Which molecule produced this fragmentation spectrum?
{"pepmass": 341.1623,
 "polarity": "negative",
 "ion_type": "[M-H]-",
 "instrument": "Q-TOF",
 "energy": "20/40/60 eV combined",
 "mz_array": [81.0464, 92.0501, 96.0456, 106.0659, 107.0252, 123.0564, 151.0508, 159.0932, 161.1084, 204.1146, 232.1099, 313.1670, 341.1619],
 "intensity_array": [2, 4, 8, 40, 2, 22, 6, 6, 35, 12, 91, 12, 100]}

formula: C18H22N4O3
smiles: Cc1noc(C)c1CNC(=O)C(=O)N1CCN(c2ccccc2)CC1
